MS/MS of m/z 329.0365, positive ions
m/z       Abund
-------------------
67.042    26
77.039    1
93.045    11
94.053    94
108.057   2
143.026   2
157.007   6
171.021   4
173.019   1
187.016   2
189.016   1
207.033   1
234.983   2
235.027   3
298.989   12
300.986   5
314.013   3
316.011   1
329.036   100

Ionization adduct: [M+H]+. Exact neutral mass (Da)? 328.0285. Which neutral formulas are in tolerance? C13H13ClN2O4S (+2.3 ppm), C16H12ClF3S (-2.5 ppm), C15H9F4O2P (+4.9 ppm), C14H5F5N2O2 (+6.4 ppm); 116 CHNOPSFCl formulas within 10 ppm. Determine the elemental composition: C13H13ClN2O4S. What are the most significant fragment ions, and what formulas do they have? 298.989 C11H8ClN2O4S+, 171.021 C8H8ClO2+, 157.007 C5H5N2O2S+, 94.053 C5H6N2+, 93.045 C5H5N2+. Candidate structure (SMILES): COc1cc(S(=O)(=O)Nc2cccnc2)c(OC)cc1Cl. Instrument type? Bruker timsTOF Pro 2. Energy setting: stepped 20/40/60 eV. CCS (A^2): 175.7.
